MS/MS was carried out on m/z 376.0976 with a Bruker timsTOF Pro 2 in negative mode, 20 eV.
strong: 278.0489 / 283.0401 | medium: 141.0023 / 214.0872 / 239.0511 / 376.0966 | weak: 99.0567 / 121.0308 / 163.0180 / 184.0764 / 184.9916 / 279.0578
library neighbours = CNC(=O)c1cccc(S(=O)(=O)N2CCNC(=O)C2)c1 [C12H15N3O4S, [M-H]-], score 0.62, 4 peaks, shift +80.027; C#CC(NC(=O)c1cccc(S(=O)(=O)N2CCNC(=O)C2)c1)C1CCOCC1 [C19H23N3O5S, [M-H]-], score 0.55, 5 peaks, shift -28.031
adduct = [M-H]-
neutral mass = 377.1045
formula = C17H19N3O5S
smiles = C#CC1COCCN1C(=O)c1cccc(S(=O)(=O)N2CCNC(=O)C2)c1
